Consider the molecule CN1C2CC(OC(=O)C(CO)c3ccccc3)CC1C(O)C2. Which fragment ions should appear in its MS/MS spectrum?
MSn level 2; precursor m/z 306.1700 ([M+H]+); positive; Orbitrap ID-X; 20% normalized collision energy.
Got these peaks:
STRONG (above 30% of base peak): 306.1705
MEDIUM (5-30%): 140.1067
WEAK (below 5%): 86.0960; 122.0960
